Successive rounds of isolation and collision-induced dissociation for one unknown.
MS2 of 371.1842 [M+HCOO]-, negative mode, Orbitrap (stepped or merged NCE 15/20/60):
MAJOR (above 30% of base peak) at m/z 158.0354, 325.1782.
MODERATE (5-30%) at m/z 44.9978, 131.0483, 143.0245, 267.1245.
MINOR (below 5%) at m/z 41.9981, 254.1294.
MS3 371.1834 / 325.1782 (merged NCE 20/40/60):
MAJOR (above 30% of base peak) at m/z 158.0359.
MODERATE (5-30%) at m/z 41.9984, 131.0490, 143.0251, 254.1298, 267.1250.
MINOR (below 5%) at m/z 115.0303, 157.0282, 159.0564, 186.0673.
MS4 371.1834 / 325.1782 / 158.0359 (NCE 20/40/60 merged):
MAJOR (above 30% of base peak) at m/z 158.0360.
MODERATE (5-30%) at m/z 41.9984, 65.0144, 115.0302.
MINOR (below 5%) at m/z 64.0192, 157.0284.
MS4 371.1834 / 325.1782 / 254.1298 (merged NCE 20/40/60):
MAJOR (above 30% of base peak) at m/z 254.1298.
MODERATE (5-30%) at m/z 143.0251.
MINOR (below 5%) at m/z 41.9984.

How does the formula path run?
C18H23N6O3-, minus CH2O2 gives C17H21N6O-
Formula:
C17H22N6O
Connectivity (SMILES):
CCn1nnnc1-c1cccc(NC(=O)N2CCC(C3CC3)C2)c1
